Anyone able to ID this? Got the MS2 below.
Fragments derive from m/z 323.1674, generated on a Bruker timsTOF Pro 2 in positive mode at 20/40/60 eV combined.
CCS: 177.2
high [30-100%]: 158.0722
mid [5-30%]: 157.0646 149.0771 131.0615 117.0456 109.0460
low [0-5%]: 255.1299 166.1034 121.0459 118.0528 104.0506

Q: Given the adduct [M+H]+, what is the neutral mass? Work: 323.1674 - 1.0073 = 322.1601 Da.
How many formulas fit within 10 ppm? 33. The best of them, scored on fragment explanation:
C16H20F2N4O -1.2 ppm, 98%
C19H19FN4 +2.3 ppm, 100%
C11H18N10O2 -4.0 ppm, 93%
C16H23FN4S -8.1 ppm, 98%
Formula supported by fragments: C19H19FN4, +2.3 ppm, RDBE 12.
Peak-by-peak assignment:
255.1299 C16H16FN2+, loss of C3H4N2
158.0722 C9H8N3+, loss of C10H12FN
157.0646 C9H7N3+, loss of C10H13FN
149.0771 C10H10F+, loss of C9H10N4
131.0615 C8H7N2+, loss of C11H13FN2
117.0456 C7H5N2+, loss of C12H15FN2
109.0460 C7H6F+, loss of C12H14N4; fluorobenzyl
For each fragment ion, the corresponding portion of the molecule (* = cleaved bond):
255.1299 *C(NCC1(c2cccc(F)c2)CC1)c1cccnc1
158.0722 *C(c1cccnc1)c1ncc[nH]1
157.0646 *C(c1cccnc1)c1ncc[nH]1
149.0771 *CC1(c2cccc(F)c2)CC1
Conclusion: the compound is Fc1cccc(C2(CNC(c3cccnc3)c3ncc[nH]3)CC2)c1, formula C19H19FN4.
